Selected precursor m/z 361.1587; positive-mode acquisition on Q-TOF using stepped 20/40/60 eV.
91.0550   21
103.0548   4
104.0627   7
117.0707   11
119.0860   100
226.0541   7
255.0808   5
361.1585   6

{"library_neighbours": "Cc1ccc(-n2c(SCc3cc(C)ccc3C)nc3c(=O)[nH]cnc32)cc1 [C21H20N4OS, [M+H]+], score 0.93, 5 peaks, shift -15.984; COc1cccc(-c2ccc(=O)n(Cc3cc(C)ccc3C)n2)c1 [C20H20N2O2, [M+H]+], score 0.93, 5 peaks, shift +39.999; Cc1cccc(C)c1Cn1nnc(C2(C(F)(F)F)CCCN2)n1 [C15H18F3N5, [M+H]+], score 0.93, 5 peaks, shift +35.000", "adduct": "[M+H]+", "formula": "C19H24N2O3S", "fragments": "226.0541 C10H12NO3S+; 119.0860 C9H11+; 117.0707 C9H9+; 104.0627 C8H8+; 91.0550 C7H7+", "groups": "amide, sulfonamide, benzene ring", "smiles": "c1cc(CC)ccc1CNC(=O)CCc1ccc(S(=O)(=O)NC)cc1"}
